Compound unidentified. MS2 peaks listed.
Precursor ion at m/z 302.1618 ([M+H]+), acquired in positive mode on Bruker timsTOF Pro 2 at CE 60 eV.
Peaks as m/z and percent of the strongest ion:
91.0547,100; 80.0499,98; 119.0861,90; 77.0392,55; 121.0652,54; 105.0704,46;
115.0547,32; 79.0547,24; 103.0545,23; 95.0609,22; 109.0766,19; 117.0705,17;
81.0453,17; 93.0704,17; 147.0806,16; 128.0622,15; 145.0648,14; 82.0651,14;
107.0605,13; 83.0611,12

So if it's [M+H]+, the molecule itself is 302.1618 - 1.0073 = 301.1545 Da.
Mass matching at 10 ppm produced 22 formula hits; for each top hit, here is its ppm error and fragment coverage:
C12H20FN5O3 -1.6 ppm, 93%
C15H19N5O2 +2.2 ppm, 100%
C13H24N3O3P -3.3 ppm, 93%
C10H17F2N9 -9.9 ppm, 92%
Formula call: C15H19N5O2 | +2.2 ppm | RDBE 9
Interpretation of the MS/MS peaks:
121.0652 C8H9O+, loss of C7H11N5O
119.0861 C9H11+, loss of C6H9N5O2
115.0547 C9H7+, loss of C6H13N5O2
105.0704 C8H9+, loss of C7H11N5O2
91.0547 C7H7+, loss of C8H13N5O2; benzyl/tropylium
79.0547 C6H7+, loss of C9H13N5O2
77.0392 C6H5+, loss of C9H15N5O2; phenyl
This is 2-{4-[(7-methyl-2,3,4,5-tetrahydro-1,4-benzoxazepin-4-yl)methyl]-1H-1,2,3-triazol-1-yl}acetamide (C15H19N5O2): Cc1ccc2c(c1)CN(Cc1cn(CC(N)=O)nn1)CCO2
